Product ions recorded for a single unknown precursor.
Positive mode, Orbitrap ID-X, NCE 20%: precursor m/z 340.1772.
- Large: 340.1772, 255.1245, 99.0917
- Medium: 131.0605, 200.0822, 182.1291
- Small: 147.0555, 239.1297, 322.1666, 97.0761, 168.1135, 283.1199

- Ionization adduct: [M+H]+
- Formula: C18H21N5O2
- Annotated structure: C1CN(C(=O)c2nccc3cccnc23)CCN1CC(=O)NCC=C
